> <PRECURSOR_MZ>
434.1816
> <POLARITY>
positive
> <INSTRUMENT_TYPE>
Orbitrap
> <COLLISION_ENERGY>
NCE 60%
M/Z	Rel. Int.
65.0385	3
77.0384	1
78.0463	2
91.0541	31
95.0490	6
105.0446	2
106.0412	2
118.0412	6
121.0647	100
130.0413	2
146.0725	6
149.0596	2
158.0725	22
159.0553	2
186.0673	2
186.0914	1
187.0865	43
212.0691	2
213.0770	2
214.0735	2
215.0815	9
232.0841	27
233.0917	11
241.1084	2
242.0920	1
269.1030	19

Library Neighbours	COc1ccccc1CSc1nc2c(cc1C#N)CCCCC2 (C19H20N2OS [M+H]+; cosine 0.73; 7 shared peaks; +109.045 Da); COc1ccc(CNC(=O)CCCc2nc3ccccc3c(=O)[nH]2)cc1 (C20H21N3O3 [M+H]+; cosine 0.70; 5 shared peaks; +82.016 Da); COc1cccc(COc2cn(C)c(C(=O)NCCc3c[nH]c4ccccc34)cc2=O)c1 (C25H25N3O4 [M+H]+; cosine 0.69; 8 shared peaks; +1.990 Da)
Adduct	[M+H]+
Formula	C23H23N5O4
Precursor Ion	C23H24N5O4+
Smiles	CCOc1ccc(-c2cc3c(=O)n(CC(=O)NCc4cccc(OC)c4)ncn3n2)cc1
